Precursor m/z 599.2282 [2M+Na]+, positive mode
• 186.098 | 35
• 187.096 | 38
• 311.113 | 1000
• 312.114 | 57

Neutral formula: C12H15F3N4O. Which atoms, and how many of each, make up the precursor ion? C24H30F6N8NaO2+. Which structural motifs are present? urea; pyrimidine; trifluoromethyl. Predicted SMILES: Cc1ccnc(C(NC(=O)NCC(F)(F)F)C2CC2)n1. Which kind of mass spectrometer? Bruker timsTOF Pro 2. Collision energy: 40 eV. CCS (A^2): 230.2.
